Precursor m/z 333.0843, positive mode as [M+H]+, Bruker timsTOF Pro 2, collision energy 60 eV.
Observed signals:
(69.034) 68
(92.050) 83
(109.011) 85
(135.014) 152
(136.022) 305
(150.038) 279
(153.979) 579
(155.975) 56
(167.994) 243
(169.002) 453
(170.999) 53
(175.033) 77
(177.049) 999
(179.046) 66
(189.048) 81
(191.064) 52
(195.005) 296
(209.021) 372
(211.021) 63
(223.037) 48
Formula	C15H16N4OS2
Smiles	Cc1nc(SCc2nnc(C3CC3)o2)c2c(C)c(C)sc2n1
